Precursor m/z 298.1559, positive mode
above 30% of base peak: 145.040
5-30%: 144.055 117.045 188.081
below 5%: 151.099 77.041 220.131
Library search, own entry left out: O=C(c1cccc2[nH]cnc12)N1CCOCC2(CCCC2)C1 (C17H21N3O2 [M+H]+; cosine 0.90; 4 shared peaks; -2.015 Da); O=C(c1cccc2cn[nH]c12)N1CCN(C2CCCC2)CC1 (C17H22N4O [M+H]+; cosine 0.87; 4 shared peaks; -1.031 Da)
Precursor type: [M+H-CH3OH]+
Possible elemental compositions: C11H23N9OS (+0.6 ppm), C18H23N3O3 (+2.7 ppm), C17H28ClNO3 (-2.8 ppm), C16H25F2N3S (+3.4 ppm); 35 CHNOPSFCl formulas within 10 ppm
Formula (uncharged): C18H23N3O3
Which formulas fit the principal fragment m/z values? 188.081 C10H10N3O+, 145.040 C8H5N2O+, 144.055 C8H6N3+, 117.045 C7H5N2+
Which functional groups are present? amide; methoxy; benzene ring; morpholine; imidazole
SMILES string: COC1CCCC1C1COCCN1C(=O)c1cccc2[nH]cnc12
Which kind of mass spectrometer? Bruker timsTOF Pro 2
Which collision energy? 40 eV
Collision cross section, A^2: 165.8
